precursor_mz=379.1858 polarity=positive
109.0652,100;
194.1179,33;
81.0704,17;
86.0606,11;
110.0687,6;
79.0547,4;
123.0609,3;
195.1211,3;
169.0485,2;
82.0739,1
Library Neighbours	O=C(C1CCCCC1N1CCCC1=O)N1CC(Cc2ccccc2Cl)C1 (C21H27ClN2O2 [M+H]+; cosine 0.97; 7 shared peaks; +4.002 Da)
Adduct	[M+H]+
Neutral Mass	378.1777
Formula	C20H27FN2O2S
Precursor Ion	C20H28FN2O2S+
Fragments	194.1179 C11H16NO2+; 109.0652 C7H9O+; 81.0704 C6H9+
Smiles	CSCc1cc(F)ccc1CNC(=O)C1CCCCC1N1CCCC1=O
Instrument	Bruker timsTOF Pro 2
Collision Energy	40 eV
Ccs	185.6
